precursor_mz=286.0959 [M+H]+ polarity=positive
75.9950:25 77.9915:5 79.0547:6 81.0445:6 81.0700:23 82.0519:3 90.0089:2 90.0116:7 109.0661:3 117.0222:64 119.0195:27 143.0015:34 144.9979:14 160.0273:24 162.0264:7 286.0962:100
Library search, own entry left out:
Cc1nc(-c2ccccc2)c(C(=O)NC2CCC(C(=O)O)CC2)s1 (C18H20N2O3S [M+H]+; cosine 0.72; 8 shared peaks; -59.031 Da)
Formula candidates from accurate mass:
C12H16ClN3O3 (+2.1 ppm), C11H16N3O4P (+2.7 ppm), C10H21ClNO4P (-3.7 ppm), C10H12FN5O4 (+4.5 ppm), C7H16FN5O4S (-7.3 ppm); 30 CHNOPSFCl formulas within 10 ppm
Empirical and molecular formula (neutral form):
C12H16ClN3O3
Determine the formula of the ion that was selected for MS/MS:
C12H17ClN3O3+
What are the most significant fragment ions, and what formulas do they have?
160.0273 C5H7ClN3O+; 143.0015 C5H4ClN2O+; 117.0222 C4H6ClN2+; 109.0661 C7H9O+; 82.0519 C4H6N2+; 81.0700 C6H9+; 81.0445 C4H5N2+; 79.0547 C6H7+
Detected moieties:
carboxylic acid, amide, pyrazole, aryl chloride
Give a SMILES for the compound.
C1CC(C(=O)O)CCC1NC(=O)c1c(Cl)cnn1C
Which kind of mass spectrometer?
Bruker timsTOF Pro 2
CE:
stepped 20/40/60 eV
CCS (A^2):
169.9
